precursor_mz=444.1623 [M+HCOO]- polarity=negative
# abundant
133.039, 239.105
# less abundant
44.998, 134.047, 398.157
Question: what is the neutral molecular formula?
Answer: C18H21N7O4
Question: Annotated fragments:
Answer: 398.157 C18H20N7O4-; 239.105 C12H11N6-; 133.039 C5H3N5-
Question: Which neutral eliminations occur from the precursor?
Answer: CH2O2 (formic acid from the adduct) to 398.157
Question: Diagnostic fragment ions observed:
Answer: 134.047 = deprotonated adenine
Question: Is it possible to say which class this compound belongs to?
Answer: Nucleosides, nucleotides, and analogues / Purine nucleosides
Question: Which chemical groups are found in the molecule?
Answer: amide; alcohol; aniline nitrogen; benzene ring; imidazole; pyrimidine
Question: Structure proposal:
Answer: CNC(=O)C1OC(n2cnc3c(NCc4ccc(N)cc4)ncnc32)C(O)C1O
Question: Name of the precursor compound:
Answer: Ab-meca
Question: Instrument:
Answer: Orbitrap ID-X
Question: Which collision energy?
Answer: NCE 15/20/60 merged
